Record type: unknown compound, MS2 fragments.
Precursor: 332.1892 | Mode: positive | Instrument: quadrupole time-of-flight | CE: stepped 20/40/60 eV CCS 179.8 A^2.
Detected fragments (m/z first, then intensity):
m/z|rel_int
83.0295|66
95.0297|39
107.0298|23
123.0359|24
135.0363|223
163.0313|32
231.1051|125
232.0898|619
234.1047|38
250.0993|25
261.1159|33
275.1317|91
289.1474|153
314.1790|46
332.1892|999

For [M+H]+ the neutral molecule weighs 332.1892 - 1.0073 = 331.1819.
Exam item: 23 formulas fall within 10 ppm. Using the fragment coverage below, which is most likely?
C19H26ClN3 +1.2 ppm, 56%
C9H24ClF2N9 +2.4 ppm, 63%
C17H22FN5O +3.3 ppm, 98%
Peak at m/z 314.1790: consistent with C17H21FN5+ from C17H22FN5O, impossible for C9H24ClF2N9.
Highest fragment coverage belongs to C17H22FN5O, which deviates by +3.3 ppm and has RDBE 9.
Main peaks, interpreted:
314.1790 C17H21FN5+, loss of water (H2O)
289.1474 C15H18FN4O+, loss of C2H5N
275.1317 C14H16FN4O+, loss of C3H7N
234.1047 C12H13FN3O+, loss of C5H10N2
232.0898 C12H11FN3O+, loss of C5H12N2
231.1051 C12H12FN4+, loss of C5H11NO
95.0297 C6H4F+, loss of C11H19N5O
Cleaved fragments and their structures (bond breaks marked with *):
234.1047 *C(=O)c1nc(C(C)C)n(-c2ccccc2F)n1
232.0898 *C(=O)c1nc(C(C)C)n(-c2ccccc2F)n1
95.0297 *c1ccccc1F
Our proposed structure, CC(C)c1nc(C(=O)N2CCCNCC2)nn1-c1ccccc1F, matches the formula C17H22FN5O.
